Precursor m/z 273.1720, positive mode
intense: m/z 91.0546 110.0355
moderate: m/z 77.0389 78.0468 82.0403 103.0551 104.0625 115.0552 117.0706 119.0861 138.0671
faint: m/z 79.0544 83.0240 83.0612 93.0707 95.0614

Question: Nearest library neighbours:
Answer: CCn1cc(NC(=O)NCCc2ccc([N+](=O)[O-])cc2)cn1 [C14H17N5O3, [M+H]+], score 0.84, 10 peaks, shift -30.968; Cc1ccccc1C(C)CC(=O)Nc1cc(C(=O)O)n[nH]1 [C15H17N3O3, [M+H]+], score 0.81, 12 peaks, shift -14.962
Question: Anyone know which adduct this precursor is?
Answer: [M+H]+
Question: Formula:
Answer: C15H20N4O
Question: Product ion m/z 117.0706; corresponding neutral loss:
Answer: C6H12N4O
Question: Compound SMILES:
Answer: CCc1ccccc1CNC(=O)Nc1cnn(CC)c1
Question: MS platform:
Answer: Bruker timsTOF Pro 2
Question: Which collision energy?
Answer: 60 eV
Question: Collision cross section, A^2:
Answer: 172.6
